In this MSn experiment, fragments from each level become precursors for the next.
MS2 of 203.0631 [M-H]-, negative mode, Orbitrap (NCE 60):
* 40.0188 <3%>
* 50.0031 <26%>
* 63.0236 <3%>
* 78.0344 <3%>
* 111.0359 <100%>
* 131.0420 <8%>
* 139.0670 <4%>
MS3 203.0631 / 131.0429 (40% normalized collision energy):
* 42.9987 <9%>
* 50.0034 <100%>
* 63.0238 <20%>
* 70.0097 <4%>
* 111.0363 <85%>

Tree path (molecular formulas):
C8H9F2N2O2-, minus C3H4O2 gives C5H5F2N2-
What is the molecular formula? C8H10F2N2O2. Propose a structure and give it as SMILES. Cc1cc(C(F)F)nn1C(C)C(=O)O. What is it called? 2-[3-(difluoromethyl)-5-methyl-1H-pyrazol-1-yl]propanoic acid.
